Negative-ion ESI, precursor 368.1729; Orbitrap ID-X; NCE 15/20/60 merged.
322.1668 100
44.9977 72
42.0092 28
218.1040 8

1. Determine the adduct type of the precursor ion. [M+HCOO]-
2. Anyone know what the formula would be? C18H21N5O
3. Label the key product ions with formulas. 322.1668 C18H20N5O-; 218.1040 C10H12N5O-
4. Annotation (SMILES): c1ccc(CNc2nnnn2CC)cc1OCc1ccc(C)cc1
